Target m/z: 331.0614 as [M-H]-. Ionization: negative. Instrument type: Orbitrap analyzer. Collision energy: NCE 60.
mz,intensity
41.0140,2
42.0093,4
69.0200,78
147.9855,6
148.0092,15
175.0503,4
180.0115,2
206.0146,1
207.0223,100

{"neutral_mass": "332.0692", "precursor_ion": "C13H11N6O3S-", "fragments": "69.0200 CHN4-", "formula": "C13H12N6O3S", "rdbe": "11", "groups": "ester, amide, methoxy, benzene ring, thiazole", "smiles": "c1cc(C(=O)OC)cc2sc(NC(=O)CCn3cnnn3)nc12"}
